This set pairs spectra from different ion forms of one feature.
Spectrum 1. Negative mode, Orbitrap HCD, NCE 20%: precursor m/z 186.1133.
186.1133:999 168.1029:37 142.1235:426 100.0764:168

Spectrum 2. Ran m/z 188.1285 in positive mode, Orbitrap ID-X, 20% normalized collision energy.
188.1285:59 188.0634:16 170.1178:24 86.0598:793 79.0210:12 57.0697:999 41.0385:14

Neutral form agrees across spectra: 187.1206 from 186.1133 as [M-H]-; 187.1212 from 188.1285 as [M+H]+.
Formula: C9H17NO3
Fragments: from the [M-H]- precursor, 168.1029 C9H14NO2-; 142.1235 C8H16NO-; 100.0764 C5H10NO-
Name: Pivagabine
Smiles: CC(C)(C)C(=O)NCCCC(=O)O
